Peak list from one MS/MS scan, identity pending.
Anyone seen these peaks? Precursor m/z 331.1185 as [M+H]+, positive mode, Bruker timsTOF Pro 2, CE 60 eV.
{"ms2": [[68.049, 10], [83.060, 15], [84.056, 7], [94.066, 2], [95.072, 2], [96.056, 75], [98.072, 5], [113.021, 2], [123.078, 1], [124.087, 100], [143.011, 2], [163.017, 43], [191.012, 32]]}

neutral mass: 330.1104
formula: C14H14F4N4O
groups: amide, benzene ring, trifluoromethyl, aryl fluoride
smiles: C(CC)(NC(=O)c1cc(C(F)(F)F)ccc1F)c1nc(C)n[nH]1
